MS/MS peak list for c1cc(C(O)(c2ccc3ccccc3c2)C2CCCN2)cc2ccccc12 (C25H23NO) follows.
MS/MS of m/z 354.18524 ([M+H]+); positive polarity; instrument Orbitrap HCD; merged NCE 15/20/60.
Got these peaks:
[141.06977, 6.7%] C11H9+; [153.06981, 2.0%] C12H9+; [165.06988, 3.4%] C13H9+; [167.07292, 3.9%] C12H9N+; [180.08071, 67.8%] C13H10N+; [207.10425, 2.6%] C15H13N+; [208.11207, 13.1%] C15H14N+; [252.09328, 3.3%]; [267.11673, 3.0%] C21H15+; [336.17449, 100.0%] C25H22N+; [354.18499, 9.2%] C25H24NO+
